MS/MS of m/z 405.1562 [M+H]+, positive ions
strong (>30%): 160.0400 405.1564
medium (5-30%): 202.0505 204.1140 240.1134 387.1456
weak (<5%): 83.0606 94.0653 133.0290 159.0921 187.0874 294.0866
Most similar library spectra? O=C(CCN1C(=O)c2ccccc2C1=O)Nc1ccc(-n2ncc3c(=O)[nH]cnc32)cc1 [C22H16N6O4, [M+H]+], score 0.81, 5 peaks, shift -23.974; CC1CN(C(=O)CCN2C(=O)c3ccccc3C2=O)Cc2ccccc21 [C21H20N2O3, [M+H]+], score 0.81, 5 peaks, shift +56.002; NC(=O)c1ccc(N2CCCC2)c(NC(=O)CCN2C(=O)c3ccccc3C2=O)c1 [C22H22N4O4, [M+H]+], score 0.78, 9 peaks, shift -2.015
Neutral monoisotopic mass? 404.1485
What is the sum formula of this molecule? C22H20N4O4
Fragment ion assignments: 387.1456 C22H19N4O3+, 240.1134 C14H14N3O+, 204.1140 C11H14N3O+, 202.0505 C11H8NO3+, 160.0400 C9H6NO2+
What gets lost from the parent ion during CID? H2O (water) to 387.1456
Structural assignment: Cc1c(NC(=O)CCN2C(=O)c3ccccc3C2=O)c(=O)n(-c2ccccc2)n1C
Instrument: Bruker timsTOF Pro 2
CE: 20/40/60 eV combined
CCS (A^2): 197.6
